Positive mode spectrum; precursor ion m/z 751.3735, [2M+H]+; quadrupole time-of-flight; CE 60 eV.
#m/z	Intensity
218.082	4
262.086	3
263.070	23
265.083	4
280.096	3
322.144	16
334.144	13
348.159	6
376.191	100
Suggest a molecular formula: C24H25NO3. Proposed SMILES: Cc1c(-c2ccccc2)oc2c(C(=O)N(C(C)C)C3CCC3)cccc2c1=O.
